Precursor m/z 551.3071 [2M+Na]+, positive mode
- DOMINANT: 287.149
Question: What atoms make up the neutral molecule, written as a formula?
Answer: C13H20N4O2
Question: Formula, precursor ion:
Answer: C26H40N8NaO4+
Question: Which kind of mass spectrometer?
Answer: Bruker timsTOF Pro 2
Question: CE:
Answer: 40 eV
Question: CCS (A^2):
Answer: 250.3
